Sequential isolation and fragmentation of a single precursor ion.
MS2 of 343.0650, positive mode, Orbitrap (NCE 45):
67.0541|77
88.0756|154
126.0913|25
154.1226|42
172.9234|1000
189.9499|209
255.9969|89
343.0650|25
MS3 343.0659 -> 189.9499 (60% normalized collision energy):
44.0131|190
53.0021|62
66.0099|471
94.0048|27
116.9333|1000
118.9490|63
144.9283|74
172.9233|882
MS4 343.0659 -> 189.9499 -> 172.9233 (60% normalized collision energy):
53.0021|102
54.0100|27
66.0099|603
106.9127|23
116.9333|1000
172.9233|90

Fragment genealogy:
C14H20BrN2O3+ -(C9H15NO)-> C5H5BrNO2+ -(H3N)-> C5H2BrO2+
1. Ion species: [M+H]+
2. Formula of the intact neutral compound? C14H19BrN2O3
3. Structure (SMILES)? O=C(NCC1(N2CCOCC2)CCC1)c1ccc(Br)o1
